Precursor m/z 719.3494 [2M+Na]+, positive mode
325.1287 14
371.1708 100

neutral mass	348.1798
formula	C17H24N4O4
rdbe	8
instrument	Bruker timsTOF Pro 2
collision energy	40 eV
ccs	289.5
